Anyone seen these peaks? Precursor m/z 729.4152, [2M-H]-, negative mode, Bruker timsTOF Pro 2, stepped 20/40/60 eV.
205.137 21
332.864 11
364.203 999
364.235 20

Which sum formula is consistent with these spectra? C22H27N3O2. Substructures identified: amide; secondary amine; benzene ring. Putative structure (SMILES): Cc1ccc(NC(=O)C2Cc3ccccc3CN2)cc1NC(=O)C(C)(C)C. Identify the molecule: N-[3-(2,2-dimethylpropanamido)-4-methylphenyl]-1,2,3,4-tetrahydroisoquinoline-3-carboxamide.
